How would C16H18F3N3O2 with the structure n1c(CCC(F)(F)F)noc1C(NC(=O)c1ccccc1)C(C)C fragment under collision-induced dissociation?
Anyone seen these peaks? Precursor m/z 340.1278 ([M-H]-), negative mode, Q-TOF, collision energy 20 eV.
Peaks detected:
strong (>30%): 340.128 217.098 120.046
medium (5-30%): 174.092
weak (<5%): 190.086
Ion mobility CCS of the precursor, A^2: 183.1
